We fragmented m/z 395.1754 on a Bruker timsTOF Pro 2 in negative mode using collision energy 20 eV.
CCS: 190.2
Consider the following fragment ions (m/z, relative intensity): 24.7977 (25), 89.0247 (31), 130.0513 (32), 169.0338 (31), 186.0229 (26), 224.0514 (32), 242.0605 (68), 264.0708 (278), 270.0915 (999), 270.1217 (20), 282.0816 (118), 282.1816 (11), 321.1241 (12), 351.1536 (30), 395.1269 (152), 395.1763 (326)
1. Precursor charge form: [M-H]-
2. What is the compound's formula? C18H28N4O4S
3. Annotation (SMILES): CCOc1ccncc1S(=O)(=O)N1CCN(C(=O)NC2CCCCC2)CC1
